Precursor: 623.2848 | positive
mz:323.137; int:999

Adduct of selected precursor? [2M+Na]+. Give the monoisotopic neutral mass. 300.1474. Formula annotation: C17H20N2O3. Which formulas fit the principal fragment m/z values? 323.137 C17H20N2NaO3+. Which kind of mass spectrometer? Bruker timsTOF Pro 2. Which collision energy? 20 eV. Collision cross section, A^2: 238.4.
